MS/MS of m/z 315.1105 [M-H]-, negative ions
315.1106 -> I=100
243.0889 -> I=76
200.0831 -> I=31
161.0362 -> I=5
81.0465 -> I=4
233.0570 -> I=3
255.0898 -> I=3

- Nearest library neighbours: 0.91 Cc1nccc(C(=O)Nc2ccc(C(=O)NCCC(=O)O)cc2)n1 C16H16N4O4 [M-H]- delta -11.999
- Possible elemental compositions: C15H16N4O4 (+2.0 ppm), C13H21FN4S2 (-4.4 ppm), C9H25N4O2PS2 (+6.7 ppm); 50 CHNOPSFCl formulas within 10 ppm
- What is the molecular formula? C15H16N4O4
- Which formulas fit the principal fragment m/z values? 243.0889 C12H11N4O2-; 233.0570 C11H9N2O4-; 200.0831 C11H10N3O-; 161.0362 C8H5N2O2-; 81.0465 C4H5N2-
- Index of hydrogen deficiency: 10
- Molecule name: 3-{[4-(1-methyl-1H-pyrazole-5-amido)phenyl]formamido}propanoic acid
- What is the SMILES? Cn1nccc1C(=O)Nc1ccc(C(=O)NCCC(=O)O)cc1
- MS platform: Bruker timsTOF Pro 2
- Which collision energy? stepped 20/40/60 eV
- Collision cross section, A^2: 188.2
